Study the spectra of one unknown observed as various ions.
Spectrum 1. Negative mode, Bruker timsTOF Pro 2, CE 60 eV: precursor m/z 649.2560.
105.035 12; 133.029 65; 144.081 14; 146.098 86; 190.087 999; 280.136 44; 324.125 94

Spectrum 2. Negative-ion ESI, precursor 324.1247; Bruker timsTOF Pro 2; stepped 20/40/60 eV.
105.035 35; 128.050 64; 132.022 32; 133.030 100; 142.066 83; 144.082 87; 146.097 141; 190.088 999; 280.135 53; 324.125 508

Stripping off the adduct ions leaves 325.1316 from 649.2560 as [2M-H]-, 325.1320 from 324.1247 as [M-H]-.
Top-ranked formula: C19H19NO4. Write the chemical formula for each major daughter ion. from the [2M-H]- precursor, 324.125 C19H18NO4-, 280.136 C18H18NO2-, 190.087 C11H12NO2-, 146.098 C10H12N-, 133.029 C8H5O2-. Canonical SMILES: O=C(O)CC1CCN(C(=O)Cc2ccc(O)cc2)c2ccccc21. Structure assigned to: 2-{1-[2-(4-hydroxyphenyl)acetyl]-1,2,3,4-tetrahydroquinolin-4-yl}acetic acid.
